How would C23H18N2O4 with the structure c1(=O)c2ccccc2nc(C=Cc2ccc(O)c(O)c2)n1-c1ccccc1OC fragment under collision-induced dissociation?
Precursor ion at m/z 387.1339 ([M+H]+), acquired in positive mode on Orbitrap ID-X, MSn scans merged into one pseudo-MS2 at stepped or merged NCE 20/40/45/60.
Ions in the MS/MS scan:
MAJOR: 51.0230, 123.0440, 179.0732, 208.0760, 236.0587, 236.0709, 252.0658, 387.1344
